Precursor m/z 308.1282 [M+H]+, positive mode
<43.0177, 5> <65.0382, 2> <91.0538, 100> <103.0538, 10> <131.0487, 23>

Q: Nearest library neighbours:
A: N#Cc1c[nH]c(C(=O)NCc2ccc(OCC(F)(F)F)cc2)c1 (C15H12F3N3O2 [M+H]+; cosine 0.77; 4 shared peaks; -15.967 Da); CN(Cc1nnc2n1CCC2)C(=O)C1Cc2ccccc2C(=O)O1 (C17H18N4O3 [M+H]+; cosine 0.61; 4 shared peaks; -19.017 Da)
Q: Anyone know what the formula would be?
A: C19H17NO3
Q: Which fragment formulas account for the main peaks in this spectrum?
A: 131.0487 C9H7O+, 103.0538 C8H7+, 91.0538 C7H7+, 43.0177 C2H3O+
Q: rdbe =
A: 12
Q: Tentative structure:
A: CC(=O)C1=C(O)C(=O)N(Cc2ccccc2)C1c1ccccc1
Q: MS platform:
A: Orbitrap ID-X
Q: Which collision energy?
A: NCE 60%
